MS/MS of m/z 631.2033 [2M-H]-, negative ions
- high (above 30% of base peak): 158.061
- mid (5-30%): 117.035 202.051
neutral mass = 316.1059
formula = C16H16N2O5
groups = carboxylic acid; amide; benzene ring; morpholine
smiles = Cc1nc(-c2ccccc2)oc1C(=O)N1CCOCC1C(=O)O
name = 4-(4-methyl-2-phenyl-1,3-oxazole-5-carbonyl)morpholine-3-carboxylic acid
instrument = Bruker timsTOF Pro 2
collision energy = 60 eV
ccs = 231.9
